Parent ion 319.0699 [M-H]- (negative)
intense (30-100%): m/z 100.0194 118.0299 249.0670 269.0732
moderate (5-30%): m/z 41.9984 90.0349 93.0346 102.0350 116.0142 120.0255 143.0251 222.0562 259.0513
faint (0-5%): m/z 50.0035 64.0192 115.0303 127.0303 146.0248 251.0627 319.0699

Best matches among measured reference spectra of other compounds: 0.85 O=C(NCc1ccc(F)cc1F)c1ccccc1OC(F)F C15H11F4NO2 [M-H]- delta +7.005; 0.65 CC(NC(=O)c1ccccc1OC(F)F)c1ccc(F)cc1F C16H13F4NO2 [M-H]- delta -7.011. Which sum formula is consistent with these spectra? C16H11F3N2O2. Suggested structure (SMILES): N#Cc1ccc(CNC(=O)c2ccccc2OC(F)F)c(F)c1. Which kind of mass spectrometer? Orbitrap ID-X, MSn scans merged into one pseudo-MS2. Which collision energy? stepped or merged NCE 15/20/40/60.
